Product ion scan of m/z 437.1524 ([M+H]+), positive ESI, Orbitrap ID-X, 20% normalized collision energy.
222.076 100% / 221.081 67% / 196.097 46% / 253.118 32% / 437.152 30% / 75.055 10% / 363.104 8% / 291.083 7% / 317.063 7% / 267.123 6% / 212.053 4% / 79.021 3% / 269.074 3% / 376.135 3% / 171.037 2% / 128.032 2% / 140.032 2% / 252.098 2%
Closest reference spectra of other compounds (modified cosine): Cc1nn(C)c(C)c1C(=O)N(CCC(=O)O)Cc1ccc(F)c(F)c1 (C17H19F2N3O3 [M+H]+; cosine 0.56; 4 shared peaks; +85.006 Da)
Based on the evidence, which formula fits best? C18H23F3N2O7
Q: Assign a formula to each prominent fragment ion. 222.076 C11H12NO4+; 221.081 C12H13O4+; 196.097 C10H14NO3+
Best-matching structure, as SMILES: CCOC(=O)C1C(c2cc(OC)c(OC)c(OC)c2)NC(=O)N(C)C1(O)C(F)(F)F
Proper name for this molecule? ethyl 6-hydroxy-1-methyl-2-oxo-6-(trifluoromethyl)-4-(3,4,5-trimethoxyphenyl)hexahydro-5-pyrimidinecarboxylate
